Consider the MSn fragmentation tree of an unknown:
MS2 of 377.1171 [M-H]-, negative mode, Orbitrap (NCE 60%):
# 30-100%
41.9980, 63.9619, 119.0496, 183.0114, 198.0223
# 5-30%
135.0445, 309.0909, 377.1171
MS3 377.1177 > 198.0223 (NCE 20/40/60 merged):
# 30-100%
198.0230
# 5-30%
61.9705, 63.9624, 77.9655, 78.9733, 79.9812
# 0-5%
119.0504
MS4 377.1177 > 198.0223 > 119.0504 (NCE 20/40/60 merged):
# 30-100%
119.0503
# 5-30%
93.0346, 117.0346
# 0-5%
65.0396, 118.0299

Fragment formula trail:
C18H21N2O5S- -(C10H13NO2)-> C8H8NO3S- -(HNO2S)-> C8H7O-
Suggest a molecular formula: C18H22N2O5S. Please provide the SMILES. O=S(=O)(NC(=O)C1CCN(C(=O)C2CC2)CC1)c1ccc2c(c1)CCO2.
